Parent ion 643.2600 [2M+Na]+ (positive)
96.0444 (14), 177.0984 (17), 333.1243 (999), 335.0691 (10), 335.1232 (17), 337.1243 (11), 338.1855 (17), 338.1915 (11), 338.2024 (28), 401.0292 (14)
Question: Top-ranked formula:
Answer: C15H22N2O3S
Question: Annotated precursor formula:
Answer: C30H44N4NaO6S2+
Question: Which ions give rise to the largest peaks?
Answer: 333.1243 C15H22N2NaO3S+
Question: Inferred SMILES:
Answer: NCC1CCN(C(=O)CCS(=O)(=O)c2ccc(C)cc2)C1
Question: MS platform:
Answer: Bruker timsTOF Pro 2
Question: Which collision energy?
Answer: stepped 20/40/60 eV
Question: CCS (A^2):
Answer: 254.9
